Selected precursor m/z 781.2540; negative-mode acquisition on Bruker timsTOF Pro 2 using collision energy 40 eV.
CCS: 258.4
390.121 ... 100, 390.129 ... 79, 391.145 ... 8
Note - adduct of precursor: [2M-H]-. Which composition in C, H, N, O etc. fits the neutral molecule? C17H21N5O4S.
